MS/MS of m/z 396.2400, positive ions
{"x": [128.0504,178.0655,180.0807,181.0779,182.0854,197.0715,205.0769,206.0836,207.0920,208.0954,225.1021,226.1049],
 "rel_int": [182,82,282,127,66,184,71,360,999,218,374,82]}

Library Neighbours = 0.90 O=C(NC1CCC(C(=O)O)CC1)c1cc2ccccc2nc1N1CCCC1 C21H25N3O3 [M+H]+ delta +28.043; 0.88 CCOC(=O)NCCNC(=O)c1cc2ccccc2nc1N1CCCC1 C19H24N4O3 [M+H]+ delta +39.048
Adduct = [M+H]+
Formula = C22H29N5O2
Precursor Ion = C22H30N5O2+
Fragments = 225.1021 C14H13N2O+; 207.0920 C14H11N2+; 206.0836 C14H10N2+
Name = N-[2-(4-acetylpiperazin-1-yl)ethyl]-2-(pyrrolidin-1-yl)quinoline-3-carboxamide
Smiles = CC(=O)N1CCN(CCNC(=O)c2cc3ccccc3nc2N2CCCC2)CC1
Instrument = Bruker timsTOF Pro 2
Collision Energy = 60 eV
Ccs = 195.4
